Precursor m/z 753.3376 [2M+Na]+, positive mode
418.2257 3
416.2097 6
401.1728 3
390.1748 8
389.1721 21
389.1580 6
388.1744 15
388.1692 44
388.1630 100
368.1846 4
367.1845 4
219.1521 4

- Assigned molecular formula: C21H23N3O3
- Top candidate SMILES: CN1CCC2(CCN(C(=O)c3ncccc3Oc3ccccc3)CC2)C1=O
- Which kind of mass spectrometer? Bruker timsTOF Pro 2
- Which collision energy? 60 eV
- Collision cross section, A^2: 276.5
